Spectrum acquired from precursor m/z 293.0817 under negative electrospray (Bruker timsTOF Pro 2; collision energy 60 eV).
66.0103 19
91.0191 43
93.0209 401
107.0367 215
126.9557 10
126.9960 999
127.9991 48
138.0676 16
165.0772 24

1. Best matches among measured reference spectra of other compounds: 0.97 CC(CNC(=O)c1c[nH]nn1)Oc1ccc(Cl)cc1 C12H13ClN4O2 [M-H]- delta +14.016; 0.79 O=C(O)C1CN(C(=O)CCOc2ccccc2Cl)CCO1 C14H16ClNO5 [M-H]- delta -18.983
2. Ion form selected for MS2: [M-H]-
3. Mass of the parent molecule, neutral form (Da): 294.0884
4. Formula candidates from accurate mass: C18H14O4 (-0.8 ppm), C13H15ClN4O2 (+2.1 ppm), C13H23ClOS2 (+3.7 ppm), C12H23O2PS2 (+4.3 ppm), C9H19N4O3PS (-8.7 ppm); 48 CHNOPSFCl formulas within 10 ppm
5. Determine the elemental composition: C13H15ClN4O2
6. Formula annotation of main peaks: 126.9960 C6H4ClO-; 107.0367 C4H3N4-; 93.0209 C3HN4-; 91.0191 C6H3O-
7. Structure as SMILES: CCC(CNC(=O)c1c[nH]nn1)Oc1ccccc1Cl
